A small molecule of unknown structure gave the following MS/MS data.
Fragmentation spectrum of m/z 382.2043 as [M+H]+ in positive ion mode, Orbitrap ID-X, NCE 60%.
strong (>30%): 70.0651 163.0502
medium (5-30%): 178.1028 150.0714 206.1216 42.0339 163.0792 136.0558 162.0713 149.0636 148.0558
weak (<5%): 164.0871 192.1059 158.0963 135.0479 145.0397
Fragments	206.1216 C12H15FN2+; 178.1028 C11H13FN+; 150.0714 C9H9FN+; 70.0651 C4H8N+; 42.0339 C2H4N+
Formula	C21H24FN5O
Smiles	CC(NC(=O)c1cn2ccccc2n1)c1cc(F)ccc1N1CCN(C)CC1
